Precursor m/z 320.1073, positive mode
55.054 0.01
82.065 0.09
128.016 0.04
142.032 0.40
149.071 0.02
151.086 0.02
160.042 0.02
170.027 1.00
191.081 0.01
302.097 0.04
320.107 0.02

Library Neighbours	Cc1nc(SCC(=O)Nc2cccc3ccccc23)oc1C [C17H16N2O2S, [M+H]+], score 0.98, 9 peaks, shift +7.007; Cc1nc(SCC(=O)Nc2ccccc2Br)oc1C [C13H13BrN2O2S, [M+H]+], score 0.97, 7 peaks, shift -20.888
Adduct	[M+H]+
Formula	C15H17N3O3S
Precursor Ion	C15H18N3O3S+
Smiles	CC(=O)Nc1ccc(NC(=O)CSc2nc(C)c(C)o2)cc1
Name	N-[4-(acetylamino)phenyl]-2-[(4,5-dimethyl-1,3-oxazol-2-yl)sulfanyl]acetamide
Instrument	Orbitrap ID-X
Collision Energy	30% (normalized)
